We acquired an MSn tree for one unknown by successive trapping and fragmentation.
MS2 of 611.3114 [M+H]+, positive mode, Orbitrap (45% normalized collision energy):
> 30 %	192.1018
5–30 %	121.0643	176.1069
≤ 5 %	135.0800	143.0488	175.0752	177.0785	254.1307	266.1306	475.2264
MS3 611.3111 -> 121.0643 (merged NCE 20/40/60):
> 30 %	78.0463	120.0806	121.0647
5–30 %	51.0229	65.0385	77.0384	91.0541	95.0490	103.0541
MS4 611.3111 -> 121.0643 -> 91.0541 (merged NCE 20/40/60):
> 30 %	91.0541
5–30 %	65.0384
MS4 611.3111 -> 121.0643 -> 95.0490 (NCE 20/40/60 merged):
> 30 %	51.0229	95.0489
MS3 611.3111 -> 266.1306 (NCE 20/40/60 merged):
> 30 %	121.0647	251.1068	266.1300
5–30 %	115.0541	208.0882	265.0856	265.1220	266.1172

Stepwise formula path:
C37H43N2O6+ -(C29H34N2O5)-> C8H9O+ -(CH2O)-> C7H7+
C37H43N2O6+ -(C29H34N2O5)-> C8H9O+ -(C2H2)-> C6H7O+
C37H43N2O6+ -(C19H25N2O4)-> C18H18O2+
Which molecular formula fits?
C37H42N2O6
Give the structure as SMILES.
COc1ccc(CC2c3cc(Oc4cc(CC5c6cc(O)c(OC)cc6CCN5C)ccc4O)c(OC)cc3CCN2C)cc1
Record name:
Isoliensinine
